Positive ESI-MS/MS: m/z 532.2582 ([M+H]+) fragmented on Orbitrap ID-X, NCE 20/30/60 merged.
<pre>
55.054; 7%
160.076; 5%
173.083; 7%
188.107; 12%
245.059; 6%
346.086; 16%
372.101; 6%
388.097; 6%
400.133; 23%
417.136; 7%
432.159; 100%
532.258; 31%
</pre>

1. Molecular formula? C29H34ClN7O
2. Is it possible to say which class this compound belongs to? Piperidines / Phenylpiperidines
3. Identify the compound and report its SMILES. COc1cc(N2CCC(N3CCN(C)CC3)CC2)ccc1Nc1ncc(Cl)c(-c2c[nH]c3ccccc23)n1
4. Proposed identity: HG-14-10-04
